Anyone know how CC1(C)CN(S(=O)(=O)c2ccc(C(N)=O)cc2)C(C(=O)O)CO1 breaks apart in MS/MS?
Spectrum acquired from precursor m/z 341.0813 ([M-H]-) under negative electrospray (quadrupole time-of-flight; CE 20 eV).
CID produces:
mz 120.0458 intensity 290 <C7H6NO->
mz 136.0406 intensity 558
mz 175.0875 intensity 163
mz 184.0076 intensity 1000 <C7H6NO3S->
mz 200.0016 intensity 145
mz 225.0345 intensity 569 <C9H9N2O3S->
mz 233.1293 intensity 186
mz 341.0832 intensity 631 <C14H17N2O6S->
CCS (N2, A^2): 172.5
